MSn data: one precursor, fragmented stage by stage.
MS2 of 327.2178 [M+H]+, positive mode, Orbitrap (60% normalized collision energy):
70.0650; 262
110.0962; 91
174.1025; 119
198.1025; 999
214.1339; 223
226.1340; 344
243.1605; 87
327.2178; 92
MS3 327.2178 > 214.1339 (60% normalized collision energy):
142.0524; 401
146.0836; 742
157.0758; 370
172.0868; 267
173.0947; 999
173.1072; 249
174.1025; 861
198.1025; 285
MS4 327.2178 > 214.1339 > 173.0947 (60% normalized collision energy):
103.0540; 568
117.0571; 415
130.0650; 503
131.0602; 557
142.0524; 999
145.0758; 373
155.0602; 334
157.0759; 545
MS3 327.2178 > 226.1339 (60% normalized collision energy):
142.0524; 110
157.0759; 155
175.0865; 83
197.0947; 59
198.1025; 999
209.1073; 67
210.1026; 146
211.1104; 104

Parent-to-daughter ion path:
C19H27N4O+ -(C6H11NO)-> C13H16N3+ -(C3H5)-> C10H11N3+
C19H27N4O+ -(C5H11NO)-> C14H16N3+
{"formula": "C19H26N4O", "smiles": "Cc1cc(C)c2ccc(NC3CCN(C4CCOCC4)C3)nc2n1"}
